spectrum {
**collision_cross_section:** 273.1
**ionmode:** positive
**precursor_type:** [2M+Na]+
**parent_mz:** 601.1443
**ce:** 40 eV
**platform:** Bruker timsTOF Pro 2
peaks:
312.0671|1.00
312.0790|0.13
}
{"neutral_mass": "289.0773", "formula": "C15H15NO3S", "fragments": "312.0671 C15H15NNaO3S+"}
